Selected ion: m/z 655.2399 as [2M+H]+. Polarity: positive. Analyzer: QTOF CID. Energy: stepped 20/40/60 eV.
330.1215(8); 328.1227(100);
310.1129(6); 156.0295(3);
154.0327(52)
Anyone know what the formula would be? C16H17N5OS
Structure, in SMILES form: CC(C)c1nc(C(=O)Nc2cccc(-c3ncn(C)n3)c2)cs1
